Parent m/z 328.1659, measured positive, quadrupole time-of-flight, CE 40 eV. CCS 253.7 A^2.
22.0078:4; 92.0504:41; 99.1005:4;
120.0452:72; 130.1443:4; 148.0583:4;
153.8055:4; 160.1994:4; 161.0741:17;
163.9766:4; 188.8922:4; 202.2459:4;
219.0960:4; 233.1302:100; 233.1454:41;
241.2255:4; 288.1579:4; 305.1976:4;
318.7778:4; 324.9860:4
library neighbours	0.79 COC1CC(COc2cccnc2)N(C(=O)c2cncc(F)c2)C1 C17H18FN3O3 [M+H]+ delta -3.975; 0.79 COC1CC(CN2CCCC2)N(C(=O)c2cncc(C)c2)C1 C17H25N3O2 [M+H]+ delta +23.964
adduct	[M+H]+
formula	C18H21N3O3
precursor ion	C18H22N3O3+
fragments	233.1302 C13H17N2O2+, 120.0452 C7H6NO+, 92.0504 C6H6N+
smiles	COC1CC(COc2cccnc2)N(C(=O)c2ccc(C)nc2)C1
